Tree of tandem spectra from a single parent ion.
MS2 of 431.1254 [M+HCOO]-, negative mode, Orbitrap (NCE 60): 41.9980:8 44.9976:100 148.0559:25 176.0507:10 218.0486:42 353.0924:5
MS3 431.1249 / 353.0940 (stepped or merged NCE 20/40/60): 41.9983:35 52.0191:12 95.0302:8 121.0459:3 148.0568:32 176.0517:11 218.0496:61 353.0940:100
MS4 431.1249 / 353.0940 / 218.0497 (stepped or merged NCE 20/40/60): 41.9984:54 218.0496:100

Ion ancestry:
C21H20FN2O7-, minus C2H6O3 gives C19H14FN2O4-, minus C8H7O2 gives C11H7FN2O2-
FORMULA	C20H19FN2O5
SMILES	c1cc2c(cc1CNC(=O)C1c3cc(F)ccc3CCN1C(=O)OC)OCO2
